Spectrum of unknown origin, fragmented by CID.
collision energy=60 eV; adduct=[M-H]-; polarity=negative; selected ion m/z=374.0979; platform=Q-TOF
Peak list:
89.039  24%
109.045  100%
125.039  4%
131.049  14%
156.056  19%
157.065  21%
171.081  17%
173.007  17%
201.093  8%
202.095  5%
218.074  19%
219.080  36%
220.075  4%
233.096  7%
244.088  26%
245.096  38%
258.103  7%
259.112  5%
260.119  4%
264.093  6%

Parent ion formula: C18H17FN3O3S-
Top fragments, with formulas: 156.056 C9H6N3-; 109.045 C7H6F-; 89.039 C7H5-
Which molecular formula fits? C18H18FN3O3S
Determine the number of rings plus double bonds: 11
Enter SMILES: Cc1cccc(F)c1S(=O)(=O)Nc1ccc2[nH]c(C3CCCO3)nc2c1
